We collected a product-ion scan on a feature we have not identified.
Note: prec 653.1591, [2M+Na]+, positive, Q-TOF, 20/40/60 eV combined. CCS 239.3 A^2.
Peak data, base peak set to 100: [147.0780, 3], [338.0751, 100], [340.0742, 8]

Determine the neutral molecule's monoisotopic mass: 315.0853. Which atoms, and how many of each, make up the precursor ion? C26H30F4N6NaO4S2+. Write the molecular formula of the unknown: C13H15F2N3O2S. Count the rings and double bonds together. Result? 7. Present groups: sulfonamide, benzene ring, pyrazole, aryl fluoride. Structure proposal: Cc1cc(S(=O)(=O)Nc2ccn(C(C)C)n2)c(F)cc1F. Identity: 2,4-difluoro-5-methyl-N-[1-(propan-2-yl)-1H-pyrazol-3-yl]benzene-1-sulfonamide.
